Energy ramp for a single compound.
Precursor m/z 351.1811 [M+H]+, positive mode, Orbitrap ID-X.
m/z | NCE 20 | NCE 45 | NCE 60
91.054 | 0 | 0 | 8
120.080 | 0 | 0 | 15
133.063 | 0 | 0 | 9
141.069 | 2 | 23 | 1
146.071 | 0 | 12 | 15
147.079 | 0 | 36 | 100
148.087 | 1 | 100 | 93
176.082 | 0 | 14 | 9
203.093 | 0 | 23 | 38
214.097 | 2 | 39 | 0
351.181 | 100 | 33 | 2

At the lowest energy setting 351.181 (C20H23N4O2+) is the base peak; at the highest, 147.079 (C8H9N3+) is.
FRAGMENTS	214.097 C12H12N3O+; 203.093 C10H11N4O+; 176.082 C9H10N3O+; 148.087 C8H10N3+; 147.079 C8H9N3+; 146.071 C8H8N3+; 141.069 C11H9+; 120.080 C8H10N+
FORMULA	C20H22N4O2
SMILES	Cc1cc(C(=O)N2CCC(CO)(c3ccccc3)C2)c2c(C)[nH]nc2n1
